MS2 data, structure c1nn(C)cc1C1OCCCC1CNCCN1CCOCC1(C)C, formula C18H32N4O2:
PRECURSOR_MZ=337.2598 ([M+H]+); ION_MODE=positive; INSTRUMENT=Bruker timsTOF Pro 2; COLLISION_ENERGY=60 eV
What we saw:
121.0397 999 C6H5N2O+
93.0441 332 C5H5N2+
135.0923 154 C8H11N2+
66.0340 150 C4H4N+
108.0807 140 C7H10N+
95.0600 132 C5H7N2+
94.0647 125 C6H8N+
163.0858 104 C9H11N2O+
120.0681 76 C7H8N2+
96.0792 67 C6H10N+
93.0565 46 C6H7N+
118.0648 40 C8H8N+
70.0644 33 C4H8N+
119.0599 27 C7H7N2+
81.0713 24 C6H9+
106.0643 23 C7H8N+
107.0730 23 C7H9N+
77.0375 22 C6H5+
117.0585 22 C8H7N+
91.0548 20
Collision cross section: 185.8
